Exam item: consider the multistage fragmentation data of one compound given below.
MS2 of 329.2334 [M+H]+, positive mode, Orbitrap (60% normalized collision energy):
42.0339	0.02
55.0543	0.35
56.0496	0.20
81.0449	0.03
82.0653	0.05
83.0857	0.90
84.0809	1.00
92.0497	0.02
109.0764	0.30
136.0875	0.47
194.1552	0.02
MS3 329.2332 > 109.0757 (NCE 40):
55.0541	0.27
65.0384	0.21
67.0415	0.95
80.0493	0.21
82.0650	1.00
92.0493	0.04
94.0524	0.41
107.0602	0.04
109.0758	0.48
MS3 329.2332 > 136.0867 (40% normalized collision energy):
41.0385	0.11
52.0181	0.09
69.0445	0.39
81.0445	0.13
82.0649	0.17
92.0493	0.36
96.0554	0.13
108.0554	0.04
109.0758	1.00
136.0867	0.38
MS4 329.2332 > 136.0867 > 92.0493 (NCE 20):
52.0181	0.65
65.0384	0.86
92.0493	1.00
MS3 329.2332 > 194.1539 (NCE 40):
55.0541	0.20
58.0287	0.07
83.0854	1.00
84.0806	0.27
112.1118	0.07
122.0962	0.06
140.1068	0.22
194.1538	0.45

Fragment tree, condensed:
C19H29N4O+ -(C12H19NO)-> C7H10N3+ -(CH4N2)-> C6H6N+
C19H29N4O+ -(C7H9N3)-> C12H20NO+
Question: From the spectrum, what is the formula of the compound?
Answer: C19H28N4O
Question: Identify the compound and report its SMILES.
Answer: O=C(C1CCCCC1)N1CCC(N(c2ccncn2)C2CC2)CC1
